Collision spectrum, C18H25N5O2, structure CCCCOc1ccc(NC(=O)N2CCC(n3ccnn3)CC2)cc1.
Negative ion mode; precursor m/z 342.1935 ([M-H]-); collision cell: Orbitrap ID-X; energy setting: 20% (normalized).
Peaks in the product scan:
68.0252|222
123.0927|49
285.1231|357
342.1936|1000
